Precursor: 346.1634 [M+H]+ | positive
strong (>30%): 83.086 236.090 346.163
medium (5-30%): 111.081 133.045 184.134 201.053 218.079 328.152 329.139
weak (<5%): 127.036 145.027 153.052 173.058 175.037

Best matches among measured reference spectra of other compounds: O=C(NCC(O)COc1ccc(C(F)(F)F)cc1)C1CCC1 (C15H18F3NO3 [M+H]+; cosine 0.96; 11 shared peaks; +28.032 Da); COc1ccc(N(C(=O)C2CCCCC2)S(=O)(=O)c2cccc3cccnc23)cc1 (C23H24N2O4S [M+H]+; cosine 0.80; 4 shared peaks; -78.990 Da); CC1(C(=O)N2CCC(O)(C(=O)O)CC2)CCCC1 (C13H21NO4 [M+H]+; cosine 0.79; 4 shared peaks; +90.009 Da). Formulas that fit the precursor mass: C12H20FN7O4 (+0.1 ppm), C14H23F4NO4 (-0.6 ppm), C17H22F3NO3 (+2.7 ppm), C12H23ClF3N5O (+5.2 ppm), C14H23N3O7 (+7.3 ppm); 53 CHNOPSFCl formulas within 10 ppm. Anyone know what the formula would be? C17H22F3NO3. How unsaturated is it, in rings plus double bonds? 6. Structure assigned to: N-{2-hydroxy-3-[4-(trifluoromethyl)phenoxy]propyl}cyclohexanecarboxamide. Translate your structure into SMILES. O=C(NCC(O)COc1ccc(C(F)(F)F)cc1)C1CCCCC1. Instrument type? Bruker timsTOF Pro 2. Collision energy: 20/40/60 eV combined. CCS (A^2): 185.1.
